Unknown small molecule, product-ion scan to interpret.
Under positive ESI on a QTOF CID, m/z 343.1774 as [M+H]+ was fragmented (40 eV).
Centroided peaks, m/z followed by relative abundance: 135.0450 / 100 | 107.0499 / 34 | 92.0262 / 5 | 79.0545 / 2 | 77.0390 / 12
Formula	C18H22N4O3
Smiles	C1CCN(c2nc(C3CC3)no2)CCN1C(=O)c1cccc(OC)c1
